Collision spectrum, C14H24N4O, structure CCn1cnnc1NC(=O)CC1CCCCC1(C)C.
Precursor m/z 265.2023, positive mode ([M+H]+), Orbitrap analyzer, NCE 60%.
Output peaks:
mz,intensity,formula
41.0385,5,C3H5+
55.0540,11,C4H7+
57.0445,4,
57.0697,4,C4H9+
69.0696,53,C5H9+
83.0852,6,C6H11+
85.0506,75,C2H5N4+
113.0819,100,C4H9N4+
